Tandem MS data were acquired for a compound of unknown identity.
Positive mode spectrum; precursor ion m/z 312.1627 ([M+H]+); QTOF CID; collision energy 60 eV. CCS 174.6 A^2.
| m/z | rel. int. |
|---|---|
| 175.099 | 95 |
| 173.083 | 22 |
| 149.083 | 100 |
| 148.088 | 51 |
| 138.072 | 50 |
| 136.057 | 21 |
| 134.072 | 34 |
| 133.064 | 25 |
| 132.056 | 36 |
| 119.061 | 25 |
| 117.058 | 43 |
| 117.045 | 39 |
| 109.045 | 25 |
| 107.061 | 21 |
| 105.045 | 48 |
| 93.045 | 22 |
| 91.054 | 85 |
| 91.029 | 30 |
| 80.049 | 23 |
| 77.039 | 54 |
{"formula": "C17H18FN5", "smiles": "Cc1nnc(N2CCN(c3ccccc3F)CC2)c(C#N)c1C"}
